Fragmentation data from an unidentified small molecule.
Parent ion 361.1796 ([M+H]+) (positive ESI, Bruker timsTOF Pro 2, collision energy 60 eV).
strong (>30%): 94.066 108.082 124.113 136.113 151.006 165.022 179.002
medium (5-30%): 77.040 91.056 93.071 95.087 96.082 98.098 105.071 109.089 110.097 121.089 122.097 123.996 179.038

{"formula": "C19H25ClN4O", "groups": "amide; tertiary amine; nitrile; benzene ring; piperidine; pyrrolidine; aryl chloride", "smiles": "CN1CCCC12CCN(CCC(=O)Nc1ccc(C#N)c(Cl)c1)CC2"}
